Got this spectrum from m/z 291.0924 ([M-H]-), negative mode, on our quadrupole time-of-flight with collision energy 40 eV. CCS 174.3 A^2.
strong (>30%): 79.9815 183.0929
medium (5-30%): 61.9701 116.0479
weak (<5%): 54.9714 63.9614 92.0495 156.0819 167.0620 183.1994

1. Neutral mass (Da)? 292.0994
2. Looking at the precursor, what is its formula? C13H15N4O2S-
3. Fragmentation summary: 183.0929 C12H11N2-, 79.9815 H2NO2S-, 61.9701 NOS-
4. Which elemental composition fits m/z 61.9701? NOS-
5. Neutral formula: C13H16N4O2S
6. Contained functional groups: sulfonamide; benzene ring; pyrazole
7. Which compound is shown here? N-({1-phenyl-1H,4H,5H,6H-cyclopenta[c]pyrazol-3-yl}methyl)aminosulfonamide
8. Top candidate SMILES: NS(=O)(=O)NCc1nn(-c2ccccc2)c2c1CCC2
